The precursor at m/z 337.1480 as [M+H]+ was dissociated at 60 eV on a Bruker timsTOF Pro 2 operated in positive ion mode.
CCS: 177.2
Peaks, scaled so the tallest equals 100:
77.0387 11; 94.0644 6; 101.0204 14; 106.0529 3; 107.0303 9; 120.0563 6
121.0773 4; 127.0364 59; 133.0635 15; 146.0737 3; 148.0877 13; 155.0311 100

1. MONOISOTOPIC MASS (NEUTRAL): 336.1398
2. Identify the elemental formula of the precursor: C16H19F2N4O2+
3. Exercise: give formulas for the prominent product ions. 155.0311 C8H5F2O+; 127.0364 C7H5F2+; 106.0529 C6H6N2+; 94.0644 C6H8N+; 77.0387 C6H5+
4. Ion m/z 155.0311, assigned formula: C8H5F2O+
5. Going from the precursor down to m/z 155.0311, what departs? C8H14N4O
6. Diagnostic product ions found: 77.0387 = phenyl
7. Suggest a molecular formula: C16H18F2N4O2
8. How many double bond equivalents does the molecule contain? 9
9. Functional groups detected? amide, alcohol, benzene ring, aryl fluoride
10. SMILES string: Cc1ccc(F)c(C(=O)NCC2CC(c3nnc[nH]3)CC2O)c1F
